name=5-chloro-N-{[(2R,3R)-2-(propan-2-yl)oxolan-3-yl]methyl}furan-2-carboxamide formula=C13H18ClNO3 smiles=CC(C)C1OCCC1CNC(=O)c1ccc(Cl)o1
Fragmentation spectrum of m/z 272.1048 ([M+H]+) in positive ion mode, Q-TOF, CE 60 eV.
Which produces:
[67.055,4] [72.984,37] [77.039,3] [79.054,7] [81.071,4] [100.980,10] [128.975,100]
CCS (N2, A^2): 159.3
